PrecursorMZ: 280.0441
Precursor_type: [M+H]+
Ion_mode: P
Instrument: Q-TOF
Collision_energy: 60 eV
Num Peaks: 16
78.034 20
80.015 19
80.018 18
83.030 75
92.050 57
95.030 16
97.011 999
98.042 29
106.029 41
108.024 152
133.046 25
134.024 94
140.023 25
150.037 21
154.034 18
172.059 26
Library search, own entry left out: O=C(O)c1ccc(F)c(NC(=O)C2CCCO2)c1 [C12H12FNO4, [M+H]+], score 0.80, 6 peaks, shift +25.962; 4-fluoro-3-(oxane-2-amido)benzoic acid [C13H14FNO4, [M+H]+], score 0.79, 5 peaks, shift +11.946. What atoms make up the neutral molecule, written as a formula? C13H10FNO3S. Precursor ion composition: C13H11FNO3S+. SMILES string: O=C(Cc1ccsc1)Nc1ccc(F)c(C(=O)O)c1. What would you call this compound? 2-fluoro-5-[2-(thiophen-3-yl)acetamido]benzoic acid.
